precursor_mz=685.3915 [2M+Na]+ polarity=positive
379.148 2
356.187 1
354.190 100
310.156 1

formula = C17H25N5O2
fragments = 354.190 C17H25N5NaO2+
instrument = Bruker timsTOF Pro 2
collision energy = 20 eV
ccs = 248.8
